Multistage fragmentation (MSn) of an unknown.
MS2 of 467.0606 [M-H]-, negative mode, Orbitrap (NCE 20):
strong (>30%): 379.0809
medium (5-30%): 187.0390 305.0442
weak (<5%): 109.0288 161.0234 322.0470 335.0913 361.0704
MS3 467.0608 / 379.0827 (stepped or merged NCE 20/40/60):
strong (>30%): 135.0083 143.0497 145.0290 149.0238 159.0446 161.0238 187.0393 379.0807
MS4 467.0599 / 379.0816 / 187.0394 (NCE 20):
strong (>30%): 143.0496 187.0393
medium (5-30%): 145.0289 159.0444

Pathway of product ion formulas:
C23H15O11-, minus C2O4 gives C21H15O7-, minus C10H8O4 gives C11H7O3-
{"formula": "C23H16O11", "smiles": "O=C(O)c1cc(=O)c2c(OCC(O)COc3cccc4oc(C(=O)O)cc(=O)c34)cccc2o1", "name": "cromolyn"}
